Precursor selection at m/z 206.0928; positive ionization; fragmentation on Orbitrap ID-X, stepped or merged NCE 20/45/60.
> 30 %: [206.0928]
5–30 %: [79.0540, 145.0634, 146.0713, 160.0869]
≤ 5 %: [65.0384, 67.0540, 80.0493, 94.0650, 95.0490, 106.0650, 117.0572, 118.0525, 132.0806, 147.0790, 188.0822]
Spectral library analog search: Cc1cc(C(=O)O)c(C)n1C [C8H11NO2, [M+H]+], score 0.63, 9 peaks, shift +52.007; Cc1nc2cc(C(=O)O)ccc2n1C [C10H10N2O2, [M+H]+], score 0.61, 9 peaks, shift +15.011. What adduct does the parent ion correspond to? [M+H]+. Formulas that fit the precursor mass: C10H11N3O2 (+1.9 ppm), C7H12FN3O3 (-3.6 ppm). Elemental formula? C10H11N3O2. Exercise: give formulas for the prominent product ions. 188.0822 C10H10N3O+; 160.0869 C9H10N3+; 147.0790 C8H9N3+; 146.0713 C8H8N3+; 145.0634 C8H7N3+. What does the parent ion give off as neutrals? H2O (water) to 188.0822, CH2O2 (formic acid (or H2O + CO)) to 160.0869. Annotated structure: CC(C)c1ccnc2cc(C(=O)O)nn12.
